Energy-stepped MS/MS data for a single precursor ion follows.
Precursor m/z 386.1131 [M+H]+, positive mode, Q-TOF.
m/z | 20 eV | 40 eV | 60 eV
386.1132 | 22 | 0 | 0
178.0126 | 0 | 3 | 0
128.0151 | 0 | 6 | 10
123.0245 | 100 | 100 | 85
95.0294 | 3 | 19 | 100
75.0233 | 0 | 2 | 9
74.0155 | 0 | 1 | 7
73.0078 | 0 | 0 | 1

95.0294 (C6H4F+) becomes the base peak at high energy, while 123.0245 (C7H4FO+) holds that role at low energy.
Question: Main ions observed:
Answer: 123.0245 C7H4FO+, 95.0294 C6H4F+
Question: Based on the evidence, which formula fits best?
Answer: C17H15F4N3O3
Question: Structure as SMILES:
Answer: Cc1noc(C(F)(F)F)c1C(=O)N1CCN(C(=O)c2ccc(F)cc2)CC1
